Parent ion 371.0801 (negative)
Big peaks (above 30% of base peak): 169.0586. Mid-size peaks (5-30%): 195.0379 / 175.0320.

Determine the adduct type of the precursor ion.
[M-H]-
Determine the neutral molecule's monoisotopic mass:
372.0868
Molecular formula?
C15H15F3N4O2S
Which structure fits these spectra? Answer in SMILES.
n1scc(NC(=O)NC(C)C(=O)NCC(F)(F)F)c1-c1ccccc1
What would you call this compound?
2-{[(3-phenyl-1,2-thiazol-4-yl)carbamoyl]amino}-N-(2,2,2-trifluoroethyl)propanamide
Which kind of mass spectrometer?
Orbitrap ID-X
CE:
20% (normalized)
